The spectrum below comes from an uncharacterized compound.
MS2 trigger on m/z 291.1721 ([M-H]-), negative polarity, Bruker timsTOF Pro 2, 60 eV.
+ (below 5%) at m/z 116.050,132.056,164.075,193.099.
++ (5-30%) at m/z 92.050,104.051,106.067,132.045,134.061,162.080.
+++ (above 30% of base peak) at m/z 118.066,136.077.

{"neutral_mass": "292.1787", "precursor_ion": "C16H23N2O3-", "fragments": "136.077 C8H10NO-; 118.066 C8H8N-; 106.067 C7H8N-", "formula": "C16H24N2O3", "rdbe": "6", "smiles": "CC(C)CCC(=O)NCC(=O)Nc1ccc(CCO)cc1", "name": "N-({[4-(2-hydroxyethyl)phenyl]carbamoyl}methyl)-4-methylpentanamide"}
